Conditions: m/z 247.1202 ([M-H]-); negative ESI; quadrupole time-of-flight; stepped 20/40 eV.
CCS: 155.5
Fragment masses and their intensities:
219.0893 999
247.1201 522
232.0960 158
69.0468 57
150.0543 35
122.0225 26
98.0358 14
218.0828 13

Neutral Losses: CH3 (a methyl radical) to 232.0960; C2H4 (ethylene) to 219.0893
Formula: C12H16N4O2
Smiles: CCn1ncnc1CNC(=O)c1c(C)coc1C
